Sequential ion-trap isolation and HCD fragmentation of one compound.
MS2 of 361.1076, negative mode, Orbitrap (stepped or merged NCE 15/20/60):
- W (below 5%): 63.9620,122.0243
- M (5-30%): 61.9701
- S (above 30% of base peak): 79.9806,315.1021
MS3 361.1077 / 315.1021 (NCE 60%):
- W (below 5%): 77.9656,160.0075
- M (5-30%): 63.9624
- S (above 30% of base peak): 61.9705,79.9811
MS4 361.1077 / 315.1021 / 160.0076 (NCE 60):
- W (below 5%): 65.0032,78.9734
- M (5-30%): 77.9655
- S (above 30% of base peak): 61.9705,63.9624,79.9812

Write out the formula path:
C14H21N2O7S-, minus CH2O2 gives C13H19N2O5S-, minus C8H13NO2 gives C5H6NO3S-
Adduct	[M+HCOO]-
Formula	C13H20N2O5S
Name	N-(4-ethyloxan-4-yl)-5-methyl-4-sulfamoylfuran-2-carboxamide
Smiles	CCC1(NC(=O)c2cc(S(N)(=O)=O)c(C)o2)CCOCC1
